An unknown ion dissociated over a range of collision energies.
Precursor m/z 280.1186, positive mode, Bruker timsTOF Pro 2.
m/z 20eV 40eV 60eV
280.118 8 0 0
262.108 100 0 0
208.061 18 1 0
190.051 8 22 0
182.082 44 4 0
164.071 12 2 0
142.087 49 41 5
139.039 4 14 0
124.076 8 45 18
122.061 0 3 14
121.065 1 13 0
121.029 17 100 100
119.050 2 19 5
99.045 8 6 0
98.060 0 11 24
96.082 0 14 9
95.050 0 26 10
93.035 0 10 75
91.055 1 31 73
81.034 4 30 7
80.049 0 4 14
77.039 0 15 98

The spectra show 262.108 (C14H16NO4+) as the strongest signal at low energy, with 121.029 (C7H5O2+) taking its place at high energy.
Which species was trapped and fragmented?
[M+H]+
Fragmentation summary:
262.108 C14H16NO4+; 208.061 C10H10NO4+; 190.051 C10H8NO3+; 182.082 C9H12NO3+; 164.071 C9H10NO2+; 142.087 C7H12NO2+; 139.039 C7H7O3+; 124.076 C7H10NO+
Elemental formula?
C14H17NO5
Assigned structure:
O=C(O)c1ccc(OCCNC(=O)C2CC(O)C2)cc1
